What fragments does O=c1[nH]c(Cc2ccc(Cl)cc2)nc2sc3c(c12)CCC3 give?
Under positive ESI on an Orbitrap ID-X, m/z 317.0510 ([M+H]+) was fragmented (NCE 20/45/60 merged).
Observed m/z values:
**30-100%** 205.043 [C10H9N2OS+]; 317.051 [C16H14ClN2OS+]
**5-30%** 104.049; 125.015 [C7H6Cl+]; 163.033 [C8H7N2S+]; 178.032; 196.043
**0-5%** 138.037; 160.022; 162.037; 164.017; 166.032
